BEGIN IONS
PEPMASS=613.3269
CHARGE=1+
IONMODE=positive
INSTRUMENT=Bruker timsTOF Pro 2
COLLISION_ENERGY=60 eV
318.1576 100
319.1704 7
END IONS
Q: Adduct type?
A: [2M+Na]+
Q: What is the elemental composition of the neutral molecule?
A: C18H21N3O
Q: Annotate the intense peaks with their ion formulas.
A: 318.1576 C18H21N3NaO+
